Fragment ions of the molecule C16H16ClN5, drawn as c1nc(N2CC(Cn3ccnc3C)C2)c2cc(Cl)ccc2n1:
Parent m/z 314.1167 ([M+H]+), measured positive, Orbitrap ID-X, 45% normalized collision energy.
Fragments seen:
67.0541		22
70.0650		11
82.0650		15
94.0650		85
95.0603		51
121.0759		13
123.0916		92
135.0916		100
157.0634		7
163.0058		11
180.0323		23
192.0323		97
220.0636		15
232.0638		28
314.1166		12
